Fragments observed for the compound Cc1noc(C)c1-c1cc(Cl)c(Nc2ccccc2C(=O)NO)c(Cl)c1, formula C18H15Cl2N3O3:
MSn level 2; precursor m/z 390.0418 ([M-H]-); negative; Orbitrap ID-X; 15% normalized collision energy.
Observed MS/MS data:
mz:185.035; rel:22 / mz:290.092; rel:36; id:C17H12N3O2- / mz:318.086; rel:73; id:C18H12N3O3- / mz:337.060; rel:10; id:C18H12ClN3O2- / mz:354.063; rel:11; id:C18H13ClN3O3- / mz:390.040; rel:100; id:C18H14Cl2N3O3-
